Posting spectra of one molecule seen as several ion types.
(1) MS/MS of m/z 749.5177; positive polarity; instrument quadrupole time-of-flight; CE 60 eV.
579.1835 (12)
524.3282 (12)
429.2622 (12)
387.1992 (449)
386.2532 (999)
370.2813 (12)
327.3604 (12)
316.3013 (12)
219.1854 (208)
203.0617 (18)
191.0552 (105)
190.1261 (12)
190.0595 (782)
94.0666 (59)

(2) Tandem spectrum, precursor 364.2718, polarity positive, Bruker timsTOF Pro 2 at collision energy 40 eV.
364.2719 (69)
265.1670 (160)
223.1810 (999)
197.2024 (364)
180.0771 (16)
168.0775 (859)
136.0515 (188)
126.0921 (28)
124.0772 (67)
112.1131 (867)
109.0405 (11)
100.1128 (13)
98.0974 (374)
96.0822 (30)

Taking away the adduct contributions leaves 363.2642 from 749.5177 as [2M+Na]+, 363.2645 from 364.2718 as [M+H]+.
1. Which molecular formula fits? C19H33N5O2
2. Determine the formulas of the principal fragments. from the [2M+Na]+ precursor, 386.2532 C19H33N5NaO2+; 190.0595 C7H9N3NaO2+; 94.0666 C6H8N+
3. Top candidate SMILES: COCCn1cc(NC(=O)N2CCCC(CN3CCC(C)CC3)C2)cn1
